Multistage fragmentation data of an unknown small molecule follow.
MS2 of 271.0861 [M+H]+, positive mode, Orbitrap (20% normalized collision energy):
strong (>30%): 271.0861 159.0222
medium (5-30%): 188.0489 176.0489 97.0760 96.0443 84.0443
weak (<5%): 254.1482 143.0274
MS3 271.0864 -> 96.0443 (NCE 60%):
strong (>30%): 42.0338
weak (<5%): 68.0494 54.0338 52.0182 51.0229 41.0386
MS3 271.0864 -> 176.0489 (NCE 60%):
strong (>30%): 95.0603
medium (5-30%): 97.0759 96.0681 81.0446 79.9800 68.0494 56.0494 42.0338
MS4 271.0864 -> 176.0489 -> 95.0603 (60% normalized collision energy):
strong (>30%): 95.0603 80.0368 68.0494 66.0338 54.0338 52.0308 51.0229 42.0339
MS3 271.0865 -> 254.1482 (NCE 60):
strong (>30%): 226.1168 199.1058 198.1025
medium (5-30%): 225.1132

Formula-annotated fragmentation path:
C10H15N4O3S+ -(C5H9N3O2S)-> C5H6NO+
C10H15N4O3S+ -(C5H5NO)-> C5H10N3O2S+ -(H3NO2S)-> C5H7N2+
{"formula": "C10H14N4O3S", "smiles": "n1coc(CNS(=O)(=O)c2cn(C)nc2C)c1C", "name": "1,3-dimethyl-N-[(4-methyl-1,3-oxazol-5-yl)methyl]-1H-pyrazole-4-sulfonamide"}
